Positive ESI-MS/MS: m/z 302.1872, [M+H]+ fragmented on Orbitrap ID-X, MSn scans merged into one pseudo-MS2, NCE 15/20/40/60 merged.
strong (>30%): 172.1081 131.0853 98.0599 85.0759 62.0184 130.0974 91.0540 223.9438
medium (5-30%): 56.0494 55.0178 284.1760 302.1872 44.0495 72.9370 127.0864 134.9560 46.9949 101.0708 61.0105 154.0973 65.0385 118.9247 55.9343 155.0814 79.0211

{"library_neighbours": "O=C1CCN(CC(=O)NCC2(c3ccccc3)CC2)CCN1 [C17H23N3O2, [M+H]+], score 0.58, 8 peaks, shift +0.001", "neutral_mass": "301.1790", "formula": "C17H23N3O2", "fragments": "172.1081 C7H14N3O2+; 131.0853 C10H11+; 130.0974 C5H12N3O+; 98.0599 C5H8NO+; 91.0540 C7H7+; 85.0759 C4H9N2+; 56.0494 C3H6N+; 55.0178 C3H3O+", "groups": "amide, lactam, tertiary amine, benzene ring", "smiles": "C1(NC(=O)CN2CCNC(=O)CC2)CCCc2ccccc21"}
